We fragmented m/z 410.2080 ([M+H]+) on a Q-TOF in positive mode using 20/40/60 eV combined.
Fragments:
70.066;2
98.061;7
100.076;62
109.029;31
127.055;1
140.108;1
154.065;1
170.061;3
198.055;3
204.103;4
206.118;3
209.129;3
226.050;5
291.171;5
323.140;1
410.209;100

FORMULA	C23H27N3O4
PRECURSOR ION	C23H28N3O4+
FRAGMENTS	109.029 C6H5O2+; 100.076 C5H10NO+; 98.061 C5H8NO+
RDBE	12
SMILES	N#Cc1cccc(OCc2ccoc2C(=O)N2CCCC(CN3CCOCC3)C2)c1
